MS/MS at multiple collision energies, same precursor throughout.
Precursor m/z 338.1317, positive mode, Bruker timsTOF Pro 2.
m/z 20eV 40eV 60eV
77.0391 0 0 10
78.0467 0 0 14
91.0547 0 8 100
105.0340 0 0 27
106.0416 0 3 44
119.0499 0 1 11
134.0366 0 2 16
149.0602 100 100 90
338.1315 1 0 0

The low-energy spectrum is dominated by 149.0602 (C9H9O2+), the high-energy spectrum by 91.0547 (C7H7+).
1. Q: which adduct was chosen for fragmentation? [M+H]+
2. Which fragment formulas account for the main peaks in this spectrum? 149.0602 C9H9O2+; 105.0340 C7H5O+; 91.0547 C7H7+
3. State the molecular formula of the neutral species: C16H17F2N3O3
4. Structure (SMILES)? c1cc(C(=O)NC2(c3noc(C(F)F)n3)CCC2)c(OC)cc1C
